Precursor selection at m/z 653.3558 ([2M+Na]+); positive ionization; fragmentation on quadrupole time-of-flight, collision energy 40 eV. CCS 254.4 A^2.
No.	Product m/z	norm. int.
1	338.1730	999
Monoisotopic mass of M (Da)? 315.1834
Q: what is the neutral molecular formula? C19H25NO3
Elemental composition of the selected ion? C38H50N2NaO6+
What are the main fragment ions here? 338.1730 C19H25NNaO3+
Double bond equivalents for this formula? 8
